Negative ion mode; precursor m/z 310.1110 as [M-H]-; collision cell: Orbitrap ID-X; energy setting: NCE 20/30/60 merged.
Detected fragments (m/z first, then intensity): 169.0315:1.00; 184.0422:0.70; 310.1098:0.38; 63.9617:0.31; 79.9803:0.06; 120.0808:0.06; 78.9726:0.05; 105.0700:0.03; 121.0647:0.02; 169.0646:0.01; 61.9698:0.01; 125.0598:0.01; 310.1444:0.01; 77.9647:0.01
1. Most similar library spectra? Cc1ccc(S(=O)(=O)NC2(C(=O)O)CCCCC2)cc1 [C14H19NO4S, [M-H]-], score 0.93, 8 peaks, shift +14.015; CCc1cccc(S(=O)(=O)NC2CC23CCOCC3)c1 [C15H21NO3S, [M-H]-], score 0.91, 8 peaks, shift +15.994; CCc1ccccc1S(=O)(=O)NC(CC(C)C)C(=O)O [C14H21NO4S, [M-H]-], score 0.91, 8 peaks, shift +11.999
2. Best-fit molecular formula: C15H21NO4S
3. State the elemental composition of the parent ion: C15H20NO4S-
4. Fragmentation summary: 184.0422 C8H10NO2S-, 169.0315 C8H9O2S-, 105.0700 C8H9-, 79.9803 H2NO2S-, 78.9726 HNO2S-, 63.9617 O2S-
5. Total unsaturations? 6
6. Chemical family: Benzenesulfonamides
7. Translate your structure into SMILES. c1cc(C)c(S(=O)(=O)NC2(C(=O)O)CCCCC2)cc1C
